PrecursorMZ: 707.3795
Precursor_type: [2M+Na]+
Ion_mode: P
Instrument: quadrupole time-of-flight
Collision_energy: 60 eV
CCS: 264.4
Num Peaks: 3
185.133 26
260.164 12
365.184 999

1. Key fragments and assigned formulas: 365.184 C20H26N2NaO3+
2. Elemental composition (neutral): C20H26N2O3
3. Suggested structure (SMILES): Cc1cc(COCC(=O)N2CCCCC2c2cccc(C)c2C)no1
